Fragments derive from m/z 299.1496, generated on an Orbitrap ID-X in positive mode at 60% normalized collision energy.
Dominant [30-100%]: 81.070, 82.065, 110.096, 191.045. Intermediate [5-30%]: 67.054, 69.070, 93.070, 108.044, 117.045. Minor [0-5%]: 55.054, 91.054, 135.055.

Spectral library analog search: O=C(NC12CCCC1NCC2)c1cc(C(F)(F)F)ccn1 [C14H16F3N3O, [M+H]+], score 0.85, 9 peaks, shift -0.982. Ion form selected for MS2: [M+H]+. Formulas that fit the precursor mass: C13H22ClF3N2 (-0.1 ppm), C16H26OS2 (-0.6 ppm), C16H18N4O2 (-2.2 ppm), C15H22O6 (+2.3 ppm), C9H18N10S (-4.5 ppm); 14 CHNOPSFCl formulas within 5 ppm. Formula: C16H18N4O2. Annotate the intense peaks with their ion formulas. 110.096 C7H12N+; 108.044 C6H6NO+; 82.065 C5H8N+; 81.070 C6H9+; 69.070 C5H9+. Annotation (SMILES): O=C(NC12CCCC1NCC2)c1coc(-c2ccccn2)n1.
